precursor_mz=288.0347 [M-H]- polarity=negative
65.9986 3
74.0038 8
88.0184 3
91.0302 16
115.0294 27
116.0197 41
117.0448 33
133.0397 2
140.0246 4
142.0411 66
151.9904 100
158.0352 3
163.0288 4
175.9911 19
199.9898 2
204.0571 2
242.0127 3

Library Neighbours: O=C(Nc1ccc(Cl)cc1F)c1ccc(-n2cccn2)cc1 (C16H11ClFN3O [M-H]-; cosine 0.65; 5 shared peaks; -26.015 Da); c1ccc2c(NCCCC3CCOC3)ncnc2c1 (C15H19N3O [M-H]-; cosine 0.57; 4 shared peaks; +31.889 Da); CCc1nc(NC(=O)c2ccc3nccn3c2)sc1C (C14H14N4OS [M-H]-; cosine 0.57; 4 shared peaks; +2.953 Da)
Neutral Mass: 289.0418
Formula: C14H9ClFN3O
Groups: amide, benzene ring, pyridine, imidazole, aryl fluoride, aryl chloride
Name: N-(5-chloro-2-fluorophenyl)imidazo[1,2-a]pyridine-6-carboxamide
Smiles: O=C(Nc1cc(Cl)ccc1F)c1ccc2nccn2c1
Instrument: Bruker timsTOF Pro 2
Collision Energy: 60 eV
Ccs: 162.1
